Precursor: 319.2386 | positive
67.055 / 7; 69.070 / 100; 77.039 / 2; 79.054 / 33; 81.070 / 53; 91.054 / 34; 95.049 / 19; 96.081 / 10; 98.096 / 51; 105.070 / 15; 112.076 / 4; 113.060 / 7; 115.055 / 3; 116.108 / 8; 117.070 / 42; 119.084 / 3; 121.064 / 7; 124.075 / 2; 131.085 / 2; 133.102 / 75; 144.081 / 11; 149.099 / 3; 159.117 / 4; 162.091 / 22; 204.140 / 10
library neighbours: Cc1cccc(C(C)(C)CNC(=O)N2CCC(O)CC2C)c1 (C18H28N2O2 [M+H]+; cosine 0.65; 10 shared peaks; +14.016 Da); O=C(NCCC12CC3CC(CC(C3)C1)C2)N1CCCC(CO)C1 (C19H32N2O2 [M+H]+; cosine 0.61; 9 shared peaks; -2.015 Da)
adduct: [M+H]+
candidate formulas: C16H31FN2O3 (-1.7 ppm), C19H30N2O2 (+1.9 ppm), C18H35ClO2 (-3.9 ppm), C14H31ClN6 (+4.6 ppm), C14H28F2N6 (-9.5 ppm); 10 CHNOPSFCl formulas within 10 ppm
formula: C19H30N2O2
fragments: 162.091 C10H12NO+, 133.102 C10H13+, 117.070 C9H9+, 98.096 C6H12N+, 91.054 C7H7+, 81.070 C6H9+, 79.054 C6H7+, 69.070 C5H9+
smiles: CC(C)c1ccc(CCCNC(=O)N2CC(C(C)(C)O)C2)cc1
instrument: Bruker timsTOF Pro 2
collision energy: 40 eV
ccs: 179.5
